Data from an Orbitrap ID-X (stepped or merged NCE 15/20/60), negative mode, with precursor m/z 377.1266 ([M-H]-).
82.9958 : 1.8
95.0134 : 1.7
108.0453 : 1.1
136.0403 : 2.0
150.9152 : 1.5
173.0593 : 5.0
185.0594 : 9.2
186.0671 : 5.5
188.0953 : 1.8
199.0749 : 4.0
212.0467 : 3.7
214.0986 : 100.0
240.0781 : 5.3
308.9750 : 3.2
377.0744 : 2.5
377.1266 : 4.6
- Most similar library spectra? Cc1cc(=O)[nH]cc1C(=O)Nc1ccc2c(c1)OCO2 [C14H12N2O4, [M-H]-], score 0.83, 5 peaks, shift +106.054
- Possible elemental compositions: C20H18N4O4 (+2.8 ppm), C13H28Cl2N2O6 (+3.8 ppm), C12H29Cl2N4O3P (-4.1 ppm); 59 CHNOPSFCl formulas within 5 ppm
- So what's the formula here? C20H18N4O4
- Main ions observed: 240.0781 C13H10N3O2-, 214.0986 C12H12N3O-, 212.0467 C11H6N3O2-, 199.0749 C11H9N3O-, 186.0671 C10H8N3O-, 185.0594 C10H7N3O-, 173.0593 C9H7N3O-
- What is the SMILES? O=C(Nc1ccc2c(c1)OCO2)Nc1ccc2nc3n(c(=O)c2c1)CCCC3
- Compound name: 3-(2H-1,3-BENZODIOXOL-5-YL)-1-{11-OXO-6H,7H,8H,9H,11H-PYRIDO[2,1-B]QUINAZOLIN-2-YL}UREA
